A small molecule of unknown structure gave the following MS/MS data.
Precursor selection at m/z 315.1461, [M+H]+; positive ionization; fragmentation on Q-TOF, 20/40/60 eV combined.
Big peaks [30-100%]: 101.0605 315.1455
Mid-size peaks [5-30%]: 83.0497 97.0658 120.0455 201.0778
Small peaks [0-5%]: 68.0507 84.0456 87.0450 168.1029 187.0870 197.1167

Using [M+H]+, the arithmetic 315.1461 - 1.0073 gives 314.1388 Da for M.
Q: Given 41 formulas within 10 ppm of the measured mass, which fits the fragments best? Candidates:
C8H20ClFN8O2 +2.1 ppm, 100%
C16H18N4O3 +3.0 ppm, 100%
C9H15FN10O2 +7.9 ppm, 100%
Rather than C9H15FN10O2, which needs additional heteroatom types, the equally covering C16H18N4O3 is selected (+3.0 ppm, RDBE 10).
Given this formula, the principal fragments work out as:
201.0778 C10H9N4O+, loss of C6H10O2
120.0455 C7H6NO+, loss of C9H13N3O2
101.0605 C5H9O2+, loss of C11H10N4O
97.0658 C6H9O+, loss of C10H10N4O2
83.0497 C5H7O+, loss of C11H12N4O2
Likely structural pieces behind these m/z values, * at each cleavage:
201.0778 *n1cc(COc2cccc(C#N)c2)nn1
120.0455 *Oc1cccc(C#N)c1
101.0605 *C1(O)CCCOC1
97.0658 *CC1(*)CCCOC1
Everything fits N#Cc1cccc(OCc2cn(CC3(O)CCCOC3)nn2)c1, a C16H18N4O3 molecule.
